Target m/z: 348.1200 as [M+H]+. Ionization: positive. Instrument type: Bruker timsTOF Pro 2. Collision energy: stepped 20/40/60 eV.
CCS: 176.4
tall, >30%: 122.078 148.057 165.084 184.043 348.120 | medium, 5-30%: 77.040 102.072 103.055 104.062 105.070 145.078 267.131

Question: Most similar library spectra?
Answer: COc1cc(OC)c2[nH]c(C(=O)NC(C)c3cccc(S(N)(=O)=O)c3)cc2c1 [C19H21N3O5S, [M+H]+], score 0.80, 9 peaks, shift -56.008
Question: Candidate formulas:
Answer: C14H19F2N3O3S (+3.5 ppm), C12H16F3N7S (-3.7 ppm), C14H22ClF4NS (+8.5 ppm), C12H19FN5O4P (-9.1 ppm), C14H16F3N3O4 (+9.9 ppm); 75 CHNOPSFCl formulas within 10 ppm
Question: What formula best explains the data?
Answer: C14H19F2N3O3S
Question: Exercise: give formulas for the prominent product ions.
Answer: 165.084 C6H11F2N2O+, 148.057 C6H8F2NO+, 122.078 C5H10F2N+
Question: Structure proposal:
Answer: CC(NC(=O)N1CCCC1C(F)F)c1cccc(S(N)(=O)=O)c1
Question: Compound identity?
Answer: (2S)-2-(difluoromethyl)-N-[1-(3-sulfamoylphenyl)ethyl]pyrrolidine-1-carboxamide
